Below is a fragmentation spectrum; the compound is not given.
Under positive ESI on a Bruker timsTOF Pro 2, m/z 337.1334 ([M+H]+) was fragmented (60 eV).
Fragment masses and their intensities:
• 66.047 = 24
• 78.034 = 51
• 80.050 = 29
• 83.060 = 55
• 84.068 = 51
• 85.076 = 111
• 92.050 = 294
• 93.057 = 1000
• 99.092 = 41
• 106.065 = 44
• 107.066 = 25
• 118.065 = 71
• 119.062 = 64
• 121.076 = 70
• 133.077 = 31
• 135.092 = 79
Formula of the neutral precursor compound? C15H20N4O3S
Substructures: tertiary amine; sulfonamide; pyridine; piperazine
Inferred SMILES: Cc1cc(CS(=O)(=O)N2CCN(Cc3ccccn3)CC2)no1
